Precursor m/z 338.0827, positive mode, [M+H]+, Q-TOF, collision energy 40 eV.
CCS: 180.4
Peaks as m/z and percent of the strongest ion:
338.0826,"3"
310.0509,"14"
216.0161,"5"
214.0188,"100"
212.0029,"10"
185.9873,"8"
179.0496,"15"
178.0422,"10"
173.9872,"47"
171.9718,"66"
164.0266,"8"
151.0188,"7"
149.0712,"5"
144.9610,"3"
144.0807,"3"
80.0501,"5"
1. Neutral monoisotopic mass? 337.0749
2. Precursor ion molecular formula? C16H18Cl2N3O+
3. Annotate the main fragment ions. 310.0509 C14H14Cl2N3O+; 214.0188 C10H10Cl2N+; 212.0029 C10H8Cl2N+; 173.9872 C7H6Cl2N+; 171.9718 C7H4Cl2N+
4. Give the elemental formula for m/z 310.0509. C14H14Cl2N3O+
5. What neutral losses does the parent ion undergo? C2H4 (ethylene) to 310.0509
6. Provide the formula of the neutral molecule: C16H17Cl2N3O
7. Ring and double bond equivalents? 9
8. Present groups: amide; aniline nitrogen; nitrile; benzene ring; pyrrolidine; aryl chloride
9. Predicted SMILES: N#CC1(C(=O)NC2CCN(c3ccc(Cl)cc3Cl)C2)CCC1
